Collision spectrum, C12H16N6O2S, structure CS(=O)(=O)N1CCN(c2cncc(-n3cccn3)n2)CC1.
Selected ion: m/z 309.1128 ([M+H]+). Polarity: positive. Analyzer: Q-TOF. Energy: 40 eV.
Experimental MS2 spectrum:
**5-30%** 107.0604, 110.0715, 120.0560, 121.0641, 134.0589, 134.0717, 146.0589, 186.0786, 200.0931, 202.1091, 229.1201, 230.1271, 309.1133
**30-100%** 147.0672, 161.0769, 162.0794, 174.0785, 175.0857, 188.0937, 189.1009
Ion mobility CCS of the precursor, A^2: 164.8
